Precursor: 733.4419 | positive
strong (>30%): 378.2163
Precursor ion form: [2M+Na]+. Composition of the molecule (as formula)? C21H29N3O2. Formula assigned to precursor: C42H58N6NaO4+. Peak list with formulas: 378.2163 C21H29N3NaO2+. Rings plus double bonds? 9. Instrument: Bruker timsTOF Pro 2. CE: 40 eV. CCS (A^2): 261.9.
